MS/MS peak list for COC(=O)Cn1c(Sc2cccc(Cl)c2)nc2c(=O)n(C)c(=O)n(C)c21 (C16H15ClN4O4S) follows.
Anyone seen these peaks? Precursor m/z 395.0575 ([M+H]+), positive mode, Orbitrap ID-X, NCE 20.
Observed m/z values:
strong (>30%): 395.057 [C16H16ClN4O4S+]
medium (5-30%): 300.067 335.036 [C14H12ClN4O2S+]
weak (<5%): 59.060 125.015 [C7H6Cl+]
